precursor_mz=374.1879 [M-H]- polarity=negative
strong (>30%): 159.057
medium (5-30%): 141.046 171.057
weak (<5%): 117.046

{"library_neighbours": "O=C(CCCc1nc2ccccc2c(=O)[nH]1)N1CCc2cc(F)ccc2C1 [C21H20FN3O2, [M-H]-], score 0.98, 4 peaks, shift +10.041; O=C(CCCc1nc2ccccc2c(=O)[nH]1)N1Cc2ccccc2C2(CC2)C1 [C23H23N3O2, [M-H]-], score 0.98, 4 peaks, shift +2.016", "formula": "C23H25N3O2", "precursor_ion": "C23H24N3O2-", "fragments": "171.057 C10H7N2O-; 159.057 C9H7N2O-; 141.046 C9H5N2-", "smiles": "CCC1Cc2ccccc2CN1C(=O)CCCc1nc2ccccc2c(=O)[nH]1", "instrument": "Bruker timsTOF Pro 2", "collision_energy": "60 eV", "ccs": "193.8"}
